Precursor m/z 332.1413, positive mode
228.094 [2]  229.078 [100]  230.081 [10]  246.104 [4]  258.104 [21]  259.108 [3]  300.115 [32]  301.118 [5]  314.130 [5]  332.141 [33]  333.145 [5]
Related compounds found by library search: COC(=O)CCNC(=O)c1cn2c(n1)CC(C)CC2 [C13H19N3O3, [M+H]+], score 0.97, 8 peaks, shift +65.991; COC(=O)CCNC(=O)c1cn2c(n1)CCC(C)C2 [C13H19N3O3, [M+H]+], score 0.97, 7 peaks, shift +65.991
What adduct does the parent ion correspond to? [M+H]+
Exact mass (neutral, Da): 331.1332
Possible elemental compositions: C17H18FN3O3 (+2.4 ppm), C13H17N9S (+3.8 ppm), C10H15F2N9O2 (+7.1 ppm); 56 CHNOPSFCl formulas within 10 ppm
Q: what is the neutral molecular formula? C17H18FN3O3
Major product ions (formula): 314.130 C17H17FN3O2+, 300.115 C16H15FN3O2+, 258.104 C14H13FN3O+, 246.104 C13H13FN3O+, 229.078 C13H10FN2O+
Neutral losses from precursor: H2O (water) to 314.130; CH4O (methanol) to 300.115
Molecular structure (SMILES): COC(=O)CCNC(=O)c1nn(-c2ccc(F)cc2)c2c1CCC2
Proper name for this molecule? methyl 3-{[1-(4-fluorophenyl)-1H,4H,5H,6H-cyclopenta[c]pyrazol-3-yl]formamido}propanoate
Instrument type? Bruker timsTOF Pro 2
CE: 20 eV
CCS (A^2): 179.3
